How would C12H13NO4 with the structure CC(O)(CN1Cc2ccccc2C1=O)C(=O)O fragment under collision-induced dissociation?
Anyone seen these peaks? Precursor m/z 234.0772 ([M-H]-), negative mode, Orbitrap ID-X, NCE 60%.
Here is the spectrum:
High, 30-100%: [57.034, 132.045, 144.045]
Mid, 5-30%: [41.998, 102.034, 131.037]
Low, 0-5%: [41.003, 85.029, 87.008, 116.050]
